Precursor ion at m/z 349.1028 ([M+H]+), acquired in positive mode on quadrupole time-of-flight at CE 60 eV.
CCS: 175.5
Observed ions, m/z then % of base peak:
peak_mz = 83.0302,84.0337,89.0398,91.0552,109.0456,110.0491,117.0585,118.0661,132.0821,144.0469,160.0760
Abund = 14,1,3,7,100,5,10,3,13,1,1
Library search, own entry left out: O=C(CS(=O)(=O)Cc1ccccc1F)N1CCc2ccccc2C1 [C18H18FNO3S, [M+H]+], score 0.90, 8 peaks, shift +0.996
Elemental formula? C17H17FN2O3S
Any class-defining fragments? 109.0456 = fluorobenzyl
Structure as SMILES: O=C1Cc2ccccc2N1CCNS(=O)(=O)Cc1cccc(F)c1
